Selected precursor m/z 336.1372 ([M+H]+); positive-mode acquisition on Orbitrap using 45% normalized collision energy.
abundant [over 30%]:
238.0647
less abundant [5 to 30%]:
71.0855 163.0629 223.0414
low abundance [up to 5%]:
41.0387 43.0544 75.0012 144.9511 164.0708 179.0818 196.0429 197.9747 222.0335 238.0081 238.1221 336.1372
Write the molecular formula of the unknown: C16H21N3O3S. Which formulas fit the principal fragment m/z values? 238.0647 C10H12N3O2S+, 222.0335 C9H8N3O2S+, 71.0855 C5H11+. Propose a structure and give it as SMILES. CCC(CC)C(=O)Nc1nnc(-c2ccc(OC)c(OC)c2)s1.
